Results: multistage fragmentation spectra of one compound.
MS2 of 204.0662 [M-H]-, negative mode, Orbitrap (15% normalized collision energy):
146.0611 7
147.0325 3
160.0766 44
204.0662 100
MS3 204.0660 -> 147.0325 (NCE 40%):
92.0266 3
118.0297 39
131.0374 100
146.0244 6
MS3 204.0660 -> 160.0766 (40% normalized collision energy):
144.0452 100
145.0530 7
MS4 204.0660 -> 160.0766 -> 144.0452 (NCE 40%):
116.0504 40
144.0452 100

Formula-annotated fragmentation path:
C11H10NO3- -(CO2)-> C10H10NO- -(CH4)-> C9H6NO-
Q: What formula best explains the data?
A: C11H11NO3
Q: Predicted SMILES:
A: COc1ccc2c(ccn2CC(=O)O)c1
